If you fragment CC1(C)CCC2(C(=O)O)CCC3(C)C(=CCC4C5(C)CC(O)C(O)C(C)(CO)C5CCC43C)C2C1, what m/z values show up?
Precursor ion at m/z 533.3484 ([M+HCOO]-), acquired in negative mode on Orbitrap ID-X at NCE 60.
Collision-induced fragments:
44.998:6; 313.053:3; 487.343:100
